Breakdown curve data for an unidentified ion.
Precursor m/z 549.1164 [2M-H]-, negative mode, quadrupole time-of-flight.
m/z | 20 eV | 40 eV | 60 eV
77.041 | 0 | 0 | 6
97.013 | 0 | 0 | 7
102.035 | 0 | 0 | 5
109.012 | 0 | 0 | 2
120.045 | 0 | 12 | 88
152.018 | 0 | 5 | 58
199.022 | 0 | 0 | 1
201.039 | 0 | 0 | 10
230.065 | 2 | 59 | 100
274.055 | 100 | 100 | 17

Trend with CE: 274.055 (C14H12NO3S-) dominant early, 230.065 (C13H12NOS-) dominant late.
Write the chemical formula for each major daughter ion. 274.055 C14H12NO3S-, 230.065 C13H12NOS-, 152.018 C7H6NOS-, 120.045 C7H6NO-
Identify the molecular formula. C14H13NO3S
Proposed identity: 3-{[2-(thiophen-3-yl)ethyl]carbamoyl}benzoic acid
What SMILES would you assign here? O=C(O)c1cccc(C(=O)NCCc2ccsc2)c1
